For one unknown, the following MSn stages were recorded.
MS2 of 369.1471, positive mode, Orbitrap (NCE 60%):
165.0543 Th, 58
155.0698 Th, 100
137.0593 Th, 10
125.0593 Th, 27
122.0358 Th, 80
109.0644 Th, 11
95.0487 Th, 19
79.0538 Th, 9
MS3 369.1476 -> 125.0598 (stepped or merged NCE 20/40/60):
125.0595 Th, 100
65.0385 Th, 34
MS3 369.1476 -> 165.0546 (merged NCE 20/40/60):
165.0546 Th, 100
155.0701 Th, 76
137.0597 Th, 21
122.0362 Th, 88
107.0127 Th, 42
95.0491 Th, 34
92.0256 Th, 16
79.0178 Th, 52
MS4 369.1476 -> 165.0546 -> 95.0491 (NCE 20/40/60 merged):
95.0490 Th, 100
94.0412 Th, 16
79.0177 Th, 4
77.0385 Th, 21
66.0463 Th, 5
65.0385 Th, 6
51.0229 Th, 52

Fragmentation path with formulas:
C17H25N2O5S+ -(C10H16N2O3S)-> C7H9O2+
C17H25N2O5S+ -(C8H16N2O2S)-> C9H9O3+ -(C3H2O2)-> C6H7O+
1. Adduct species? [M+H]+
2. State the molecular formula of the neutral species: C17H24N2O5S
3. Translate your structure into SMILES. c1(C(=O)N2CCN(C3CCS(=O)(=O)C3)CC2)cc(OC)cc(OC)c1
